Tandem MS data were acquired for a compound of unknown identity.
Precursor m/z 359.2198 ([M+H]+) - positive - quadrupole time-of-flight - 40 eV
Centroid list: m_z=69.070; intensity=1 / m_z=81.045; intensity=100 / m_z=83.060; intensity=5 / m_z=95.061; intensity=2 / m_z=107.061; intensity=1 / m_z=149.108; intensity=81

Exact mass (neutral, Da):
358.2117
Which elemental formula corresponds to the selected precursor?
C18H27N6O2+
Give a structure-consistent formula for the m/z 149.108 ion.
C9H13N2+
Which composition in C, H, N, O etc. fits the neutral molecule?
C18H26N6O2
Rings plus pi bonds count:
9
Enter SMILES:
O=C(C)NC1(c2nc(C)no2)CCN(Cc2ccn(C3CCCC3)n2)C1
